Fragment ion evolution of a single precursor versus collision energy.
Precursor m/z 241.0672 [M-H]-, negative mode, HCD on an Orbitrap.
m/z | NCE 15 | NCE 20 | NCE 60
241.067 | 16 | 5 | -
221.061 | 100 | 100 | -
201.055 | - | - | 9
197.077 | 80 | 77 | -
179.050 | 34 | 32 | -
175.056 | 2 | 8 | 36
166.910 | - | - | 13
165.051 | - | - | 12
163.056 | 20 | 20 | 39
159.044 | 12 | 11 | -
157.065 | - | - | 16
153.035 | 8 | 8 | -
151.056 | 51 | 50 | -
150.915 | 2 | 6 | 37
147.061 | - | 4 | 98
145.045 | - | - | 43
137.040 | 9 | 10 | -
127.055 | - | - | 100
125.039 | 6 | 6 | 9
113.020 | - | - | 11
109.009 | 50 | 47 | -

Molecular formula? C12H12F2O3
Can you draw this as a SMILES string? O=C(O)C1(c2ccc(F)cc2F)CCOCC1
